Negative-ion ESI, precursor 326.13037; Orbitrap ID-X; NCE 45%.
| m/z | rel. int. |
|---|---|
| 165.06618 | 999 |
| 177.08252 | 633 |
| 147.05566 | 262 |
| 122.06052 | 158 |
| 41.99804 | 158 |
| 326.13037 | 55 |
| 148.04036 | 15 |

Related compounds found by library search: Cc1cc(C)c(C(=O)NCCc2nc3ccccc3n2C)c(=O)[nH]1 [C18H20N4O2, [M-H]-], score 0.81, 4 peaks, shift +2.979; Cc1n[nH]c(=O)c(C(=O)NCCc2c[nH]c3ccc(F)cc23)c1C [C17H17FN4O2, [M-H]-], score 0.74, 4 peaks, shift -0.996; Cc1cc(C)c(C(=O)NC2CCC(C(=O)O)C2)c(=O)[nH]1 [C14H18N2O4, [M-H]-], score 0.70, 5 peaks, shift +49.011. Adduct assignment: [M-H]-. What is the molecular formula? C18H18FN3O2. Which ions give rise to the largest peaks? 177.08252 C10H10FN2-; 165.06618 C8H9N2O2-; 147.05566 C8H7N2O-; 122.06052 C7H8NO-; 41.99804 CNO-. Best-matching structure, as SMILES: Cc1cc(C)c(C(=O)NCCc2c[nH]c3ccc(F)cc23)c(=O)[nH]1.
